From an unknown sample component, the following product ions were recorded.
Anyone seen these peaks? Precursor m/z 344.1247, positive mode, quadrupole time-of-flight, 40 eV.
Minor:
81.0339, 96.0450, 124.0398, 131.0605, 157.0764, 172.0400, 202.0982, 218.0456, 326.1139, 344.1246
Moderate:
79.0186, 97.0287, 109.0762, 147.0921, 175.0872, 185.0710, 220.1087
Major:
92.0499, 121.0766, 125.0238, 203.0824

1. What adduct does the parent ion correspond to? [M+H]+
2. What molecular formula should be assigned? C17H17N3O5
3. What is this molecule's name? 5-[({5-oxo-1-[(pyridin-2-yl)methyl]pyrrolidin-3-yl}formamido)methyl]furan-2-carboxylic acid
4. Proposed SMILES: O=C(O)c1ccc(CNC(=O)C2CC(=O)N(Cc3ccccn3)C2)o1
